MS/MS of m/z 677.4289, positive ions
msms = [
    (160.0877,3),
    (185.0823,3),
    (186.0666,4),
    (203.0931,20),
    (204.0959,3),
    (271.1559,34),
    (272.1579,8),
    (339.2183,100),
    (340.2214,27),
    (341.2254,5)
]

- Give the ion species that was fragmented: [2M+H]+
- Best-fit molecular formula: C20H26N4O
- What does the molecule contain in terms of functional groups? amide; benzene ring
- Structure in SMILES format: Cc1cc(C(=O)N(C2CCCC2)C2CCCC2)ccc1-n1cncn1
- MS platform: Bruker timsTOF Pro 2
- Which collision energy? 20/40/60 eV combined
- Collision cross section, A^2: 268.9
